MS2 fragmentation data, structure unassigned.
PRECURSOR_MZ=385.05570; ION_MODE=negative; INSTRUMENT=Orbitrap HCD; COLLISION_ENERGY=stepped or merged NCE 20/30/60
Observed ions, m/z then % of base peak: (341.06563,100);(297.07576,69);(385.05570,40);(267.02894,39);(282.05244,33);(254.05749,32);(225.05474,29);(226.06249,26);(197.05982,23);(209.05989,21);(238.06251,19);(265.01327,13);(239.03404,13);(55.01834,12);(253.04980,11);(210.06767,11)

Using [M-H]-, the arithmetic 385.05570 + 1.0073 gives 386.0630 Da for M.
Accurate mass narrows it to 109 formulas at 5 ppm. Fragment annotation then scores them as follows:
C20H15FO5S +1.4 ppm, 78%
C17H16F2O6S -1.5 ppm, 89%
C11H15F5O9 -1.7 ppm, 87%
C19H14O9 -2.1 ppm, 100%
Record: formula C19H14O9; mass accuracy -2.1 ppm; RDBE 13; chosen by fragment support.
Which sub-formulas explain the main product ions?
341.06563 C18H13O7-, loss of carbon dioxide (CO2)
297.07576 C17H13O5-, loss of C2O4
282.05244 C16H10O5-, loss of C3H3O4
267.02894 C15H7O5-, loss of C4H6O4
254.05749 C15H10O4-, loss of C4H3O5
It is Stictic acid, C19H14O9; SMILES string c12c3c(c(C)c(O)c1C(=O)OC2O)OC(=O)c1c(C)cc(OC)c(C=O)c1O3.
Compound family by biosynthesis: Polyketides; Aromatic polyketides
